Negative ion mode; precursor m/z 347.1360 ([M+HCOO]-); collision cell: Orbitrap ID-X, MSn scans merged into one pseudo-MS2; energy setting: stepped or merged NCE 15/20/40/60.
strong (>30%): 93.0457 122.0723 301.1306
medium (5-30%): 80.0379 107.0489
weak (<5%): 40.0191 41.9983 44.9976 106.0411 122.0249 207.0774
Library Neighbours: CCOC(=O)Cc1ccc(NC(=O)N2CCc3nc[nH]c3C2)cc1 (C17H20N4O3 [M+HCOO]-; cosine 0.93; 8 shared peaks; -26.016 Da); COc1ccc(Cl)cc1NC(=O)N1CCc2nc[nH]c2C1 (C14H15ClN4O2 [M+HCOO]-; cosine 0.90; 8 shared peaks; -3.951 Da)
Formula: C15H18N4O3
Rdbe: 9
Groups: methoxy; urea; benzene ring; imidazole
Smiles: COc1ccc(NC(=O)N2CCc3nc[nH]c3C2)cc1OC
Name: N-(3,4-DIMETHOXYPHENYL)-1H,4H,5H,6H,7H-IMIDAZO[4,5-C]PYRIDINE-5-CARBOXAMIDE
